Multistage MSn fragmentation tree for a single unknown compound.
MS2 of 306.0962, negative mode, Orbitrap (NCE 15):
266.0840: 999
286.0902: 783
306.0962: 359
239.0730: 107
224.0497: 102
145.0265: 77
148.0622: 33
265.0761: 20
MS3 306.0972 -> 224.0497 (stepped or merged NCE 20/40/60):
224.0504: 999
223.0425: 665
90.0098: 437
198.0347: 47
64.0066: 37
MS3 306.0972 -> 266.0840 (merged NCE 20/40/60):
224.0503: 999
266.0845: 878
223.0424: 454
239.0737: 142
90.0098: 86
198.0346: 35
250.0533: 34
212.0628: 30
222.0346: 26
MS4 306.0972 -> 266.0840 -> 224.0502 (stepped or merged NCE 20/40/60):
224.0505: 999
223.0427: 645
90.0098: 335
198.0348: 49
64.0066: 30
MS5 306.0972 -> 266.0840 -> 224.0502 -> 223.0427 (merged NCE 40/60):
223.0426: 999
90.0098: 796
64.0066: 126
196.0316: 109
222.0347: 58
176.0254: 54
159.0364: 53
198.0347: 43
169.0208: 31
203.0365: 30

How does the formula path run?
C14H11F3N5- -(F2H2)-> C14H9FN5- -(C2H4N)-> C12H5FN4- -(H)-> C12H4FN4-
{"adduct": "[M-H]-", "formula": "C14H12F3N5", "name": "1-methyl-N-[2-(2,3,4-trifluorophenyl)ethyl]-1H-pyrazolo[3,4-d]pyrimidin-4-amine", "smiles": "Cn1ncc2c(NCCc3ccc(F)c(F)c3F)ncnc21"}
